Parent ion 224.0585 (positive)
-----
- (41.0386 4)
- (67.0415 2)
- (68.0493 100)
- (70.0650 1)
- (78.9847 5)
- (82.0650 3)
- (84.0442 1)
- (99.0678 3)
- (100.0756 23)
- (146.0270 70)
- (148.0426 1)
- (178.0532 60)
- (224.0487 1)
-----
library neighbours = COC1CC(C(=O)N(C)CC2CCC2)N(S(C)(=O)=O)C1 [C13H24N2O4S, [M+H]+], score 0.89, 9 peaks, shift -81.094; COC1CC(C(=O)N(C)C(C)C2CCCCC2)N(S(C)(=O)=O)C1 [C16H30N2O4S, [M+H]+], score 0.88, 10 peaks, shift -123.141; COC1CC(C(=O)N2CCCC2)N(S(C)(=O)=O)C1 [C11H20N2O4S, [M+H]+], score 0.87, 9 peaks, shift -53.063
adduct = [M+H]+
neutral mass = 223.0514
formula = C7H13NO5S
fragments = 178.0532 C6H12NO3S+, 146.0270 C5H8NO2S+, 100.0756 C5H10NO+, 99.0678 C5H9NO+, 82.0650 C5H8N+, 78.9847 CH3O2S+, 68.0493 C4H6N+, 41.0386 C3H5+
neutral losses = CH2O2 (formic acid (or H2O + CO)) to 178.0532
smiles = O(C)C1CC(C(=O)O)N(S(C)(=O)=O)C1
instrument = Orbitrap ID-X, MSn scans merged into one pseudo-MS2
collision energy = merged NCE 15/20/40/60
